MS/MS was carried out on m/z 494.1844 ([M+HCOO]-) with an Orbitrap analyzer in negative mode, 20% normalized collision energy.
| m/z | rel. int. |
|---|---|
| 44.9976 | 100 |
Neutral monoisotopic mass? 449.1863
Neutral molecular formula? C24H24FN5O3
Double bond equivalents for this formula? 15
Canonical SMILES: COc1ccc(CCC(=O)NCCn2ncc3c(=O)n(Cc4ccccc4F)cnc32)cc1
